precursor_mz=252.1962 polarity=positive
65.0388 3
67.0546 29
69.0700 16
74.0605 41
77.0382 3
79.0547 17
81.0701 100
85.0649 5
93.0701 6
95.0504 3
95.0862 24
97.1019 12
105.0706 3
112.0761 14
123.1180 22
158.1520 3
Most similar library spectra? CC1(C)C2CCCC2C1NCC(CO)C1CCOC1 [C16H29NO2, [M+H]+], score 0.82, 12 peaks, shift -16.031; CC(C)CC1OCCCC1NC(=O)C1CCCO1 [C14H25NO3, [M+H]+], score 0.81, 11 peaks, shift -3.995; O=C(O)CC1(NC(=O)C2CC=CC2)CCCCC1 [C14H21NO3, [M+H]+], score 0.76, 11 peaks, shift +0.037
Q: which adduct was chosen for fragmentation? [M+H]+
Possible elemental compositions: C8H25N7S (-1.2 ppm), C15H25NO2 (+1.6 ppm), C12H26FNO3 (-3.0 ppm), C10H26ClN5 (+5.0 ppm); 5 CHNOPSFCl formulas within 10 ppm
Determine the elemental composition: C15H25NO2
Structure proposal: CC(C)(C)C1CC(NC(=O)C2CC=CC2)CCO1
Instrument: Bruker timsTOF Pro 2
Collision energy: 40 eV
CCS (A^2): 159.1
